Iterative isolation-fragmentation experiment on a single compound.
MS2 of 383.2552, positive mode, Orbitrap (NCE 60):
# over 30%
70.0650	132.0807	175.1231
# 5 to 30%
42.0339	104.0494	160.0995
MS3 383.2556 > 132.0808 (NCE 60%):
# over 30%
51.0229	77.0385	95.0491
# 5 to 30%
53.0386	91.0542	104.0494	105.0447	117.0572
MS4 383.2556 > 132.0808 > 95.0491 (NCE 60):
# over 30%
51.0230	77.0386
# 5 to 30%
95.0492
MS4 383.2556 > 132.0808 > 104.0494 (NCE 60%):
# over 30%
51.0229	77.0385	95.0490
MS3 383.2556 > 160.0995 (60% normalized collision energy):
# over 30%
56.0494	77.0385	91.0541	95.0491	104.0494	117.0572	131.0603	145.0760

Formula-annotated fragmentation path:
C21H31N6O+ -(C12H21N5O)-> C9H10N+ -(C2H4)-> C7H6N+
C21H31N6O+ -(C11H19N4O)-> C10H12N2+
ADDUCT	[M+H]+
FORMULA	C21H30N6O
SMILES	Cn1nccc1C1CN(C(=O)CCN2CCN(c3ccccc3)CC2)CC1N
